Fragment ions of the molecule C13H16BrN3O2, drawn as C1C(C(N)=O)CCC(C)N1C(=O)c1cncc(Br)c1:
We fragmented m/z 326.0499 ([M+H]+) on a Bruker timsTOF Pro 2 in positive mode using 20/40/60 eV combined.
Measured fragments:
Peak m/z,height
76.019,43
128.934,29
155.945,942
183.940,1000
201.950,77
281.029,308
309.024,864
326.051,284
Collision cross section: 166.8
